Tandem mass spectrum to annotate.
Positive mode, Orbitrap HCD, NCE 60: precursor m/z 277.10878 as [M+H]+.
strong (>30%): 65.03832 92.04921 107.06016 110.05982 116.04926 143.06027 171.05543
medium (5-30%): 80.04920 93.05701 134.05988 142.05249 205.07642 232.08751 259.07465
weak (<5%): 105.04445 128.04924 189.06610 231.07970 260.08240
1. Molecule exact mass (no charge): 276.1011
2. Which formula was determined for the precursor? C16H13N4O+
3. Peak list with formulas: 260.08240 C16H10N3O+; 259.07465 C16H9N3O+; 93.05701 C6H7N+; 92.04921 C6H6N+; 80.04920 C5H6N+
4. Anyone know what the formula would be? C16H12N4O
5. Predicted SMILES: O=c1c2[nH]c3ccccc3c2cnn1Cc1ccccn1
